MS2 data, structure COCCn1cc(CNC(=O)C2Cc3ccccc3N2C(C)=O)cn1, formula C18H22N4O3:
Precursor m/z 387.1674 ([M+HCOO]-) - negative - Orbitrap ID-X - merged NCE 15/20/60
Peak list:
  44.9979  100
  96.0562  6
  116.0501  29
  127.0872  3
  144.0449  6
  299.1512  59
  341.1617  45
